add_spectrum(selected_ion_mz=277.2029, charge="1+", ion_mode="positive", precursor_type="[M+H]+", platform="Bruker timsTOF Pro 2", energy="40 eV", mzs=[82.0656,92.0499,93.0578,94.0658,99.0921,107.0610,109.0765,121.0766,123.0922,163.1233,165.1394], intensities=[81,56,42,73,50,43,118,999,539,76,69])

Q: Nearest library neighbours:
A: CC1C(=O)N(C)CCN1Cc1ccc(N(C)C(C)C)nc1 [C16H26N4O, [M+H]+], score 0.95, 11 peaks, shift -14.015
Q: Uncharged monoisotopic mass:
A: 276.1950
Q: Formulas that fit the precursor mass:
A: C15H24N4O (+2.2 ppm), C8H21FN10 (+7.8 ppm), C12H28N4OS (-10.0 ppm); 8 CHNOPSFCl formulas within 10 ppm
Q: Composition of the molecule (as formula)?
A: C15H24N4O
Q: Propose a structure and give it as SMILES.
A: N1CCN(Cc2ccc(N(C)C(C)C)nc2)C(C)C1=O
